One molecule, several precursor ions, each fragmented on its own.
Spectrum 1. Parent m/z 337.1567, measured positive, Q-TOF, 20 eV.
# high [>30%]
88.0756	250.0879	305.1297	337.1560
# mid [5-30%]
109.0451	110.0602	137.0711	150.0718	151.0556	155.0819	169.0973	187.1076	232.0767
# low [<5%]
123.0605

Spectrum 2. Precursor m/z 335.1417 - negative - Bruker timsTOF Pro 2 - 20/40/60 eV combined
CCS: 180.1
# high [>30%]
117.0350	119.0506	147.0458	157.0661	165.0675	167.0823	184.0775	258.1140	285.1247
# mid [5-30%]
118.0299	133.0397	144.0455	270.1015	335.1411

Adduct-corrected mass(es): 336.1494 from 337.1567 as [M+H]+, 336.1490 from 335.1417 as [M-H]-.
Formula: C17H21FN2O4
Write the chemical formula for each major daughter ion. from the [M+H]+ precursor, 305.1297 C16H18FN2O3+; 250.0879 C13H13FNO3+; 232.0767 C13H11FNO2+; 169.0973 C8H13N2O2+; 88.0756 C4H10NO+
What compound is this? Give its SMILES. COCCN1CC(C(=O)NC2(c3ccccc3F)COC2)CC1=O
